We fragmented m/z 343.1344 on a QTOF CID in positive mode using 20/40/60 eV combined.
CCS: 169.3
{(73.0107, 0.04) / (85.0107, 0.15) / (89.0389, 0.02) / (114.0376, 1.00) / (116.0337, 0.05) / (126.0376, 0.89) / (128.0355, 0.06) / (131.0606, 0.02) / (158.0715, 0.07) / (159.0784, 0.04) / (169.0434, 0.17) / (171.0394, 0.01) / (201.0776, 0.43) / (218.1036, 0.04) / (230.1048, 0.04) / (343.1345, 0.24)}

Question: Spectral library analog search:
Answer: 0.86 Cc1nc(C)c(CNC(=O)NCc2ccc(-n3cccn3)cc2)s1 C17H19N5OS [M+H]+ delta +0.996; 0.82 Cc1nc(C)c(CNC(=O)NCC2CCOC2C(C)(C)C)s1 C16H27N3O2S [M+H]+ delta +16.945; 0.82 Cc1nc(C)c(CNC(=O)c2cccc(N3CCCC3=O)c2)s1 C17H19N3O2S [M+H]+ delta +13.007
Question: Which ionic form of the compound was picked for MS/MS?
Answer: [M+H]+
Question: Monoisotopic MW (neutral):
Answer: 342.1263
Question: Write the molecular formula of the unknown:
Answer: C16H18N6OS
Question: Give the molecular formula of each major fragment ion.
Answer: 230.1048 C11H12N5O+, 218.1036 C10H12N5O+, 201.0776 C10H9N4O+, 169.0434 C7H9N2OS+, 158.0715 C9H8N3+, 128.0355 C8H4N2+, 126.0376 C6H8NS+, 114.0376 C5H8NS+
Question: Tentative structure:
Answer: c1(-n2cncn2)cccc(CNC(=O)NCc2sc(C)nc2C)c1
